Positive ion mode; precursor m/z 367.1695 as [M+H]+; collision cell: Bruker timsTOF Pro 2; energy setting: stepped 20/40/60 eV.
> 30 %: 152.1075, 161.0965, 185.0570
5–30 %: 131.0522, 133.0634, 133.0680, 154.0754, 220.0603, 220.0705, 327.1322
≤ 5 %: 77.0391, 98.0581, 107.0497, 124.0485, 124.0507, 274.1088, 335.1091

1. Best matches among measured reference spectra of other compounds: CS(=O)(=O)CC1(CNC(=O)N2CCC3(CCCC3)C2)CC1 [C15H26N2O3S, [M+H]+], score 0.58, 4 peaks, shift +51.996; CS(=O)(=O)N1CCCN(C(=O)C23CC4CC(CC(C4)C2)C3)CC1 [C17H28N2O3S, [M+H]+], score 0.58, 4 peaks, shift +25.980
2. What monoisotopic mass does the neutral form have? 366.1613
3. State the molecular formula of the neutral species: C18H26N2O4S
4. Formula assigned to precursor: C18H27N2O4S+
5. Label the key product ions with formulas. 161.0965 C11H13O+, 152.1075 C9H14NO+, 107.0497 C7H7O+
6. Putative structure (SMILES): CC1(C)CC(NC(=O)C2CCCN(S(C)(=O)=O)C2)c2ccccc2O1
7. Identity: N-(2,2-dimethyl-3,4-dihydro-2H-1-benzopyran-4-yl)-1-methanesulfonylpiperidine-3-carboxamide
